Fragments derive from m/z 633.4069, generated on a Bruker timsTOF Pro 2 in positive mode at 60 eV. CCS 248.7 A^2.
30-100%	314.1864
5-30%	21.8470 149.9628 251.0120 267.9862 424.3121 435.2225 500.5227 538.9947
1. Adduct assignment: [2M+Na]+
2. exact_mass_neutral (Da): 305.2103
3. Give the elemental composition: C17H27N3O2
